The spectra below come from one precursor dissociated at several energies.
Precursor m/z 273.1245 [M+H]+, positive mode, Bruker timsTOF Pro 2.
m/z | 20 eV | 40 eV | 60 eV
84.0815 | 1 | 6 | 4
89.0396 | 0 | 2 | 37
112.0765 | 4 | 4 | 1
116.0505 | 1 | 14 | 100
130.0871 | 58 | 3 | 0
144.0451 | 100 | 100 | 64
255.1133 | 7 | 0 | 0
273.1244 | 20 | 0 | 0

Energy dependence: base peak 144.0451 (C9H6NO+) at low CE -> 116.0505 (C8H6N+) at high CE.
Which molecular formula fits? C15H16N2O3. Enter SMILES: c1(C(=O)N2CCCC(C(=O)O)C2)c[nH]c2ccccc12.
